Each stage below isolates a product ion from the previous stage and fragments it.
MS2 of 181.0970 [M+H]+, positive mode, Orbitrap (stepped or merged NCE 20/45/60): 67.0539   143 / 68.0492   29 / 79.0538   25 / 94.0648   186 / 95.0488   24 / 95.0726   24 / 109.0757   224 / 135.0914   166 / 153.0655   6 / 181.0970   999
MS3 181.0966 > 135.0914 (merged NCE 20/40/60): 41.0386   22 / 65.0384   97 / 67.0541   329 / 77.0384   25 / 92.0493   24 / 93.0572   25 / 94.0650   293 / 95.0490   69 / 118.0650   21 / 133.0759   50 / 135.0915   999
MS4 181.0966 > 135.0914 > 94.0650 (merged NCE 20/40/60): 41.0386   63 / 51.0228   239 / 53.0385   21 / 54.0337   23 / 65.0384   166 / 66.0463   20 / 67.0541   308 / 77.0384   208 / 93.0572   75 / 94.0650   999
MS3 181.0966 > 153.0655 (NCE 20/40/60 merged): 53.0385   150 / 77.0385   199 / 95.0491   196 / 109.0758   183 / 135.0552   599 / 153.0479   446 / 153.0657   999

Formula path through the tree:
C9H13N2O2+ -(CH2O2)-> C8H11N2+ -(C2H3N)-> C6H8N+
C9H13N2O2+ -(C2H4)-> C7H9N2O2+
{"formula": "C9H12N2O2", "smiles": "Cc1nc2c([nH]1)CC(C(=O)O)CC2"}
